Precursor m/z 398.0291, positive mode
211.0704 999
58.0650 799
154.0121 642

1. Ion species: [M+H]+
2. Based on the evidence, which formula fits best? C17H14Cl2FN3OS
3. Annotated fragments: 211.0704 C10H12FN2S+; 154.0121 C7H5FNS+; 58.0650 C3H8N+
4. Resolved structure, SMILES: CC1CN(C(=O)Nc2ccc(Cl)c(Cl)c2)C(=Nc2ccc(F)cc2)S1
5. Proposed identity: JR-AB2-011
6. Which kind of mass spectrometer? Orbitrap ID-X
7. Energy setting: 60% (normalized)
